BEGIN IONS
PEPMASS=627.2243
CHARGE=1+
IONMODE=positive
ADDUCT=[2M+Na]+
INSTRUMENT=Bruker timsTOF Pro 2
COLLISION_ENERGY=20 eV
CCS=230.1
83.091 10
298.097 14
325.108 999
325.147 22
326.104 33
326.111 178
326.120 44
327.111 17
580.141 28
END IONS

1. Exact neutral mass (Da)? 302.1179
2. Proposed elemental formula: C15H15FN4O2
3. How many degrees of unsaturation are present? 10
